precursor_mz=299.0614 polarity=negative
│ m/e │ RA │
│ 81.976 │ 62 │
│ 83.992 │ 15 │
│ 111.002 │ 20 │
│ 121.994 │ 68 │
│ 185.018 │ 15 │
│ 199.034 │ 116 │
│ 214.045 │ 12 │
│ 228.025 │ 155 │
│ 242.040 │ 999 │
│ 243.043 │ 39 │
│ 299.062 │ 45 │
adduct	[M-H]-
formula	C14H12N4O2S
fragments	242.040 C12H8N3OS-; 228.025 C11H6N3OS-
smiles	c1nc2c(-c3ccccc3)nsc2c(=O)n1CC(=O)NC
instrument	Bruker timsTOF Pro 2
collision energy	stepped 20/40/60 eV
ccs	164.5
